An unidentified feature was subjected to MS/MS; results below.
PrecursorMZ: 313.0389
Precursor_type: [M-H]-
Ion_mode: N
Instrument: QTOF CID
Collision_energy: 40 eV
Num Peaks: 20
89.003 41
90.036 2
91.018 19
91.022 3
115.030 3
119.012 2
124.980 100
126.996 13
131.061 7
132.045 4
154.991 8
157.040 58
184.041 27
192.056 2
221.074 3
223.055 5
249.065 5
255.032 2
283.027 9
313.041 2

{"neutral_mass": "314.0458", "precursor_ion": "C16H10ClN2O3-", "fragments": "157.040 C9H5N2O-, 124.980 C6H2ClO-, 89.003 C6HO-", "formula": "C16H11ClN2O3", "rdbe": "12", "groups": "amide; nitrile; benzene ring; aryl chloride", "smiles": "Cc1cccc(NC(=O)c2cc(Cl)c3c(c2)OCO3)c1C#N"}
